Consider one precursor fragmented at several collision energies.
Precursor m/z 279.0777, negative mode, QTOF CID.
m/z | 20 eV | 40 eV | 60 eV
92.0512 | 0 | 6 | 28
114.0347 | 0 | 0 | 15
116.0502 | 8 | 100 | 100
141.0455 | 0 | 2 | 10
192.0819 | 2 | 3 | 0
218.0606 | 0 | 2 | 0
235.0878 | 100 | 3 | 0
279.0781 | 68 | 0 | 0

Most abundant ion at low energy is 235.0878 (C15H11N2O-); at high energy it is 116.0502 (C8H6N-).
{"adduct": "[M-H]-", "fragments": "235.0878 C15H11N2O-; 141.0455 C9H5N2-; 116.0502 C8H6N-; 114.0347 C8H4N-; 92.0512 C6H6N-", "formula": "C16H12N2O3", "name": "3-(1H-indole-7-amido)benzoic acid", "smiles": "O=C(O)c1cccc(NC(=O)c2cccc3cc[nH]c23)c1"}
